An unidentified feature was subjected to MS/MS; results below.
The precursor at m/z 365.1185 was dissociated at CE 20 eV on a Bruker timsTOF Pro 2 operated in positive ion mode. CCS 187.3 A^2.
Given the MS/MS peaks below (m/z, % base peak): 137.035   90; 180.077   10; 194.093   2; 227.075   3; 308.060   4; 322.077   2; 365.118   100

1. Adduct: [M+H]+
2. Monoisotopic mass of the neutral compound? 364.1102
3. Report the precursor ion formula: C17H19ClFN4O2+
4. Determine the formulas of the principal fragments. 308.060 C14H12ClFN3O2+, 180.077 C8H10N3O2+, 137.035 C6H5N2O2+
5. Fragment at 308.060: C14H12ClFN3O2+
6. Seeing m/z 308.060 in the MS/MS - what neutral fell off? C3H7N
7. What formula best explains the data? C17H18ClFN4O2
8. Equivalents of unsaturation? 10
9. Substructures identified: amide, aniline nitrogen, benzene ring, piperazine, pyrazole, aryl fluoride, aryl chloride
10. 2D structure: n12nc(C(=O)N3CCN(c4ccc(Cl)c(F)c4)CC3C)cc1OCC2
